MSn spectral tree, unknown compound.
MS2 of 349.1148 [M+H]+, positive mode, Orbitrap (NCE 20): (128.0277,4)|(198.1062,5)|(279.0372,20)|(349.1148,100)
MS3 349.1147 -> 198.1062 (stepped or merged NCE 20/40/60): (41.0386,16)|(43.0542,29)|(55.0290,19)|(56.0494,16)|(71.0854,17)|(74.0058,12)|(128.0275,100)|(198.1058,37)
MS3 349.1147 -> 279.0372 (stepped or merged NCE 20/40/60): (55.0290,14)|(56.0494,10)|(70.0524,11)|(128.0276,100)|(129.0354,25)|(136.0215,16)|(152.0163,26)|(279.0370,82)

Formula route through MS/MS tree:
C16H21N4OS2+ -(C7H5NOS)-> C9H16N3S+
C16H21N4OS2+ -(C5H10)-> C11H11N4OS2+
Question: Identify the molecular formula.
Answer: C16H20N4OS2
Question: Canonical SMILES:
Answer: CC(C)CCSc1nnc(Cn2c(=O)sc3ccccc32)n1C
